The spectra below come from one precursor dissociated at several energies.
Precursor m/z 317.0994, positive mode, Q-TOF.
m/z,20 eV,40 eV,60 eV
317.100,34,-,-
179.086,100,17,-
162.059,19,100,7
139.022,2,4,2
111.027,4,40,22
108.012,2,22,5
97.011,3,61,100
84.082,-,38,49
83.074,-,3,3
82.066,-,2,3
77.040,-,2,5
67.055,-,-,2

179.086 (C6H15N2O2S+) rules the low-energy spectrum, and 97.011 (C5H5S+) rules the high-energy one.
Question: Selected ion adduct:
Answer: [M+H]+
Question: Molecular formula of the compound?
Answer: C13H20N2O3S2
Question: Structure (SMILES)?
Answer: CS(=O)(=O)N1CCCC1CNC(=O)CCc1ccsc1
